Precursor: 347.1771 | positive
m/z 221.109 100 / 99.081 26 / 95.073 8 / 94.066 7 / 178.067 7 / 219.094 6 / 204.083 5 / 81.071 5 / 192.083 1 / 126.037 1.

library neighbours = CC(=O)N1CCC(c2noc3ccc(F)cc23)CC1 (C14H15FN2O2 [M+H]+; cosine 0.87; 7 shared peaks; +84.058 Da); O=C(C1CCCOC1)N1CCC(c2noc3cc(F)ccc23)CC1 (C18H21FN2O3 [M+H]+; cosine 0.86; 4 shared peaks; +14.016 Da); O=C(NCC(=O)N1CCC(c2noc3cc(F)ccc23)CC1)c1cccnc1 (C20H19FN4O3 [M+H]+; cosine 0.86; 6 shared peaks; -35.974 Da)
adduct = [M+H]+
neutral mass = 346.1693
formula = C19H23FN2O3
groups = amide, benzene ring, piperidine, aryl fluoride
smiles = CC1COCCC1C(=O)N1CCC(c2noc3cc(F)ccc23)CC1
instrument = Bruker timsTOF Pro 2
collision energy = 40 eV
ccs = 180.5
